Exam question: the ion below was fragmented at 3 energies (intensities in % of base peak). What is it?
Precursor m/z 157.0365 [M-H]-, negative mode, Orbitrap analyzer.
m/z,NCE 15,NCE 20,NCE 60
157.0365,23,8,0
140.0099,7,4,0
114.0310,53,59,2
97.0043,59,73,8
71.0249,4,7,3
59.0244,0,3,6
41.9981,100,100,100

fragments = 114.0310 C3H4N3O2-; 97.0043 C3HN2O2-; 41.9981 CNO-
formula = C4H6N4O3
np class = Alkaloids > Pseudoalkaloids
name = allantoin
smiles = C1(NC(N)=O)NC(=O)NC1=O
